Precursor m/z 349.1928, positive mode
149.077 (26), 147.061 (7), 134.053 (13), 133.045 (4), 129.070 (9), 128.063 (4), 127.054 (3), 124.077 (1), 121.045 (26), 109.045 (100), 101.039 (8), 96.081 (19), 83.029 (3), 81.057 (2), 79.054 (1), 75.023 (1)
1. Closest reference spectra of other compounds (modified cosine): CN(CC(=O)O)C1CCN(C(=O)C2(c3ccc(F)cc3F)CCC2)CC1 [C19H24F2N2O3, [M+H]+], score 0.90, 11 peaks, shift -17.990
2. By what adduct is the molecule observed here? [M+H]+
3. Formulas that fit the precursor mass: C19H25FN2O3 (+1.7 ppm), C11H24N8O5 (-4.1 ppm), C15H21FN8O (+9.4 ppm); 41 CHNOPSFCl formulas within 10 ppm
4. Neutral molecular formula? C19H25FN2O3
5. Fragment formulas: 149.077 C10H10F+, 147.061 C10H8F+, 134.053 C9H7F+, 129.070 C10H9+, 121.045 C8H6F+, 109.045 C7H6F+, 101.039 C8H5+, 96.081 C6H10N+
6. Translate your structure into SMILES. CNC(=O)CC1(O)CCCN(C(=O)C2(c3cccc(F)c3)CCC2)C1
7. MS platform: Bruker timsTOF Pro 2
8. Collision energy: 60 eV
9. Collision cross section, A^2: 177.1
